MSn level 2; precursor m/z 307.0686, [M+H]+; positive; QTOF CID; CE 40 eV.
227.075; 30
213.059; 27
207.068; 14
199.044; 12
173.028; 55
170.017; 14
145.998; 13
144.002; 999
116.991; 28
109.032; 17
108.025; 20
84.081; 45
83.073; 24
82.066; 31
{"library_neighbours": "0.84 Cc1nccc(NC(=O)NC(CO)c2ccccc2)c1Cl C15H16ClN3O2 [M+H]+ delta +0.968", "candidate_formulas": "C15H9F3N2O2 (-0.9 ppm), C12H16ClFN2O2S (+2.7 ppm), C7H16F2N4O3S2 (-6.1 ppm), C14H17Cl2FO2 (+7.7 ppm); 76 CHNOPSFCl formulas within 10 ppm", "formula": "C12H16ClFN2O2S", "fragments": "173.028 C7H7ClFN2+; 144.002 C6H4ClFN+; 84.081 C5H10N+; 82.066 C5H8N+", "smiles": "CS(=O)(=O)C1CCCN(Cc2c(Cl)ccnc2F)C1", "name": "4-chloro-2-fluoro-3-[(3-methanesulfonylpiperidin-1-yl)methyl]pyridine"}
